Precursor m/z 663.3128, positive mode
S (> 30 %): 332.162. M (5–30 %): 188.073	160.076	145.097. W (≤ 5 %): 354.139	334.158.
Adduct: [2M+H]+
Neutral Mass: 331.1532
Formula: C17H21N3O4
Rdbe: 9
Groups: amide, methoxy, benzene ring, indole, morpholine
Smiles: CNC(=O)C1CN(C(=O)Cc2c[nH]c3cccc(OC)c23)CCO1
Instrument: Bruker timsTOF Pro 2
Collision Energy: 40 eV
Ccs: 240.5
